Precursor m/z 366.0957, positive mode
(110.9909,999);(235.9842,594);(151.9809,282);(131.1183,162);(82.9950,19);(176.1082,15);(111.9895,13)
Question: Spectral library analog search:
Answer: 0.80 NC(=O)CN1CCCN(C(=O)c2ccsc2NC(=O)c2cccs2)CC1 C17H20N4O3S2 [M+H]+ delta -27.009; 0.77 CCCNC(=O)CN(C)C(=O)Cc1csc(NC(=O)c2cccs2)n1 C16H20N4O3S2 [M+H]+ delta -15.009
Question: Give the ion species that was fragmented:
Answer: [M+H]+
Question: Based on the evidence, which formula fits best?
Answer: C16H19N3O3S2
Question: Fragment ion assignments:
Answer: 235.9842 C10H6NO2S2+; 151.9809 C6H2NO2S+; 110.9909 C5H3OS+
Question: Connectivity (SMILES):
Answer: CCNC(=O)CN(CC)C(=O)c1ccsc1NC(=O)c1cccs1
Question: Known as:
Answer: N-(3-{ethyl[(ethylcarbamoyl)methyl]carbamoyl}thiophen-2-yl)thiophene-2-carboxamide
Question: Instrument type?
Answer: Bruker timsTOF Pro 2
Question: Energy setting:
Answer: 40 eV
Question: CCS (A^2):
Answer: 258.9
